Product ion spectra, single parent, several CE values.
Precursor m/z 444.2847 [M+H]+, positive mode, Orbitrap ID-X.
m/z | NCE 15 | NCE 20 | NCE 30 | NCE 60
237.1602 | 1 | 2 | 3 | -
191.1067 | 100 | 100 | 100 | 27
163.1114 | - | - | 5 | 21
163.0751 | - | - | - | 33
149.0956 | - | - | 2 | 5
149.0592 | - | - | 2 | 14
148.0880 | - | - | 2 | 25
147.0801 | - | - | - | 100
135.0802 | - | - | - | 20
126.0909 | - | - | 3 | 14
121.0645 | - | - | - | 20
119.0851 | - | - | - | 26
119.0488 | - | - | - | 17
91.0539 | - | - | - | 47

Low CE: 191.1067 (C12H15O2+) most intense. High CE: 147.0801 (C10H11O+) most intense.
Formula	C25H37N3O4
Smiles	CCOc1cc2c(cc1CNC(=O)N1CCC(CC(=O)NC3CCCC3)CC1)OC(C)C2
